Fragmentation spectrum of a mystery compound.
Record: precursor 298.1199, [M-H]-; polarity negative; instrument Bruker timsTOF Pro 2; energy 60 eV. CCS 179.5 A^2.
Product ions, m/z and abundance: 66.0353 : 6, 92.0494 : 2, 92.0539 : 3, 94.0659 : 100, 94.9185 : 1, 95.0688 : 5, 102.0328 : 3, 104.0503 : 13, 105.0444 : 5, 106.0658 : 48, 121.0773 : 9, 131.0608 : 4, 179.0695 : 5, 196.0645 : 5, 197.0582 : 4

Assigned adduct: [M-H]-. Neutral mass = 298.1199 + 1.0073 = 299.1272 Da.
Elemental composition C16H17N3O3 (+0.6 ppm, RDBE 10), picked from 32 formulas within 10 ppm.
Working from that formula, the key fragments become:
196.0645 C12H8N2O-, loss of C4H8NO2
131.0608 C8H7N2-, loss of C8H9NO3
121.0773 C7H9N2-, loss of C9H7NO3
106.0658 C7H8N-, loss of C9H8N2O3
105.0444 C6H5N2-, loss of C10H11NO3
104.0503 C7H6N-, loss of C9H10N2O3
94.0659 C6H8N-, loss of C10H8N2O3
66.0353 C4H4N-, loss of C12H12N2O3
Product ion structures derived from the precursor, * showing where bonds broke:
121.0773 *c1c(C2CC2)cnn1C
106.0658 *Nc1ccc(C)c(*)c1
105.0444 *c1c(C2CC2)cnn1*
104.0503 *Nc1ccc(C)c(*)c1
The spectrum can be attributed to 5-(4-cyclopropyl-1-methyl-1H-pyrazole-5-amido)-2-methylbenzoic acid, C16H17N3O3, Cc1ccc(NC(=O)c2c(C3CC3)cnn2C)cc1C(=O)O.
Exact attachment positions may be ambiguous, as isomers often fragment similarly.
